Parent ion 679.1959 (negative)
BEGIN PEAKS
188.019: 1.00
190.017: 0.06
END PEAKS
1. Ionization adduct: [2M-H]-
2. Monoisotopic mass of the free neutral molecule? 340.1005
3. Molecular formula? C14H17FN4O3S
4. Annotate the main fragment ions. 188.019 C7H7FNO2S-
5. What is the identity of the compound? 5-fluoro-2-methyl-N-{[5-(oxolan-3-yl)-4H-1,2,4-triazol-3-yl]methyl}benzene-1-sulfonamide
6. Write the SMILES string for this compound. Cc1ccc(F)cc1S(=O)(=O)NCc1nnc(C2CCOC2)[nH]1
7. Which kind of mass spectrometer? Bruker timsTOF Pro 2
8. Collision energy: 60 eV
9. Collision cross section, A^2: 240.8
